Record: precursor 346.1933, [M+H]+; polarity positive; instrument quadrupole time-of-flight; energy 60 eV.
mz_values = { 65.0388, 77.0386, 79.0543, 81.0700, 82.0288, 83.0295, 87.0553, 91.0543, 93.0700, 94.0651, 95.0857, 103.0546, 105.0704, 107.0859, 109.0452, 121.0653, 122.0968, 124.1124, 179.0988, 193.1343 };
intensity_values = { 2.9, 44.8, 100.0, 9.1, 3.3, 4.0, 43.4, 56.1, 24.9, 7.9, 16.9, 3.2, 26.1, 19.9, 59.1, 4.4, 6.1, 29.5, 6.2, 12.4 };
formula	C19H24FN3O2
groups	amide, urea, benzene ring, pyrrolidine, aryl fluoride
smiles	C(CNC(=O)N1CC2CC=CCC2C1)NC(=O)Cc1cccc(F)c1
